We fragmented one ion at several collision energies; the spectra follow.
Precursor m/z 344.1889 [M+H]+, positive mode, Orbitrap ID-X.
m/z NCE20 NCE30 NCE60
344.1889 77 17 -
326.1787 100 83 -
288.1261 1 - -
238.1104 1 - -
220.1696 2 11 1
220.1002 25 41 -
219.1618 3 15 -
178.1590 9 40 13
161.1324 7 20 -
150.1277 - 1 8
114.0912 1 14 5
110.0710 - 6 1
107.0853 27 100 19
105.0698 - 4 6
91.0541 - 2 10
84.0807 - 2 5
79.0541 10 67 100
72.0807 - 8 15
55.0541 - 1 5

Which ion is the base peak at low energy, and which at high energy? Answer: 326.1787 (C17H28NO3S+) and 79.0541 (C6H7+), respectively.
Determine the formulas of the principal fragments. 326.1787 C17H28NO3S+; 220.1696 C14H22NO+; 220.1002 C9H18NO3S+; 219.1618 C14H21NO+; 178.1590 C12H20N+; 161.1324 C12H17+; 114.0912 C6H12NO+; 107.0853 C8H11+
Which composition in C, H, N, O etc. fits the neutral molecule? C17H29NO4S
Assigned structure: CC(C)S(=O)(=O)CC(=O)N1CC(C)(C)OC2(CC3CCC2C3)C1
